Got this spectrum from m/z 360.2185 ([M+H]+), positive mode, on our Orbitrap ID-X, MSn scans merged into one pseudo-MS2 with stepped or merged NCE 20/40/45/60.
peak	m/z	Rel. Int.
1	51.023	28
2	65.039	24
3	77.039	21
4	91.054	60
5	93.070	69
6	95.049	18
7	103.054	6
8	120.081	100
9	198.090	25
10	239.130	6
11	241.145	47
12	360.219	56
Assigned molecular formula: C22H25N5. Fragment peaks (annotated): 241.145 C14H17N4+, 198.090 C11H10N4+, 120.081 C8H10N+, 93.070 C7H9+, 91.054 C7H7+. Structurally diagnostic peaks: 91.054 = benzyl/tropylium, 77.039 = phenyl. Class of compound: Imidazoquinolines. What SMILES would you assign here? CCCCc1nc2c(N)nc3ccccc3c2n1Cc1ccc(CN)cc1. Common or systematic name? TLR7/8 agonist 1.
